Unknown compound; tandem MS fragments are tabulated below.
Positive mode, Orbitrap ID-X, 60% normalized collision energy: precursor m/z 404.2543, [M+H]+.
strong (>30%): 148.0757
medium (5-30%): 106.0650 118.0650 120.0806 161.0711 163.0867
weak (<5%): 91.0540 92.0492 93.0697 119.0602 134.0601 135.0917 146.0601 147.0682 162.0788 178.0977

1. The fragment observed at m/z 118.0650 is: C8H8N+
2. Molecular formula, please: C22H33N3O4
3. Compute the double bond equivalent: 8
4. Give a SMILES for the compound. O=C(CCc1ccc(CNC(C(=O)OC2CCCC2)C2CCCCC2)cn1)NO
5. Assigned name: HDAC-IN-3
